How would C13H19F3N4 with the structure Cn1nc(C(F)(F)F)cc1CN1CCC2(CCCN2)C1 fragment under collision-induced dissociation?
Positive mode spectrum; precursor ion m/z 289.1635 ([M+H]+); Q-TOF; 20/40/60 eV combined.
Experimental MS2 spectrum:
68.9950:3%, 80.0498:4%, 82.0654:5%, 94.0655:3%, 96.0814:3%, 98.0971:6%, 108.0815:6%, 109.0892:7%, 110.0220:7%, 110.0972:64%, 116.0313:2%, 134.0219:2%, 163.0487:100%, 192.0749:3%, 272.1377:3%, 289.1639:57%
CCS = 166.4
